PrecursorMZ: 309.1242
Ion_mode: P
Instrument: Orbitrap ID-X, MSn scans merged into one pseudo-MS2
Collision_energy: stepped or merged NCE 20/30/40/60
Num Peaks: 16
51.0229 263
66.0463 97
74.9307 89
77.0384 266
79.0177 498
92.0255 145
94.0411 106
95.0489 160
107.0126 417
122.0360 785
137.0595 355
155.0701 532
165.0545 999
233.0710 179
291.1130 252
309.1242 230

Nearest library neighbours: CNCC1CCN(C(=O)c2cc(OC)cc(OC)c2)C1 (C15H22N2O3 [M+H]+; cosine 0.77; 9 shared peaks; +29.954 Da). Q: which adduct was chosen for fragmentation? [M+H]+. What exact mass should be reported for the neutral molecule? 308.1161. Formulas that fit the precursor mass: C11H22ClN4O2P (+0.1 ppm), C12H21ClF4O2 (+1.0 ppm), C18H16N2O3 (+2.7 ppm), C8H14F2N8O3 (+4.0 ppm), C15H20ClF3O (+4.7 ppm); 24 CHNOPSFCl formulas within 5 ppm. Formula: C18H16N2O3. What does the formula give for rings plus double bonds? 12. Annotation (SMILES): c1(NC(=O)c2cc(OC)cc(OC)c2)cccc2cccnc12.
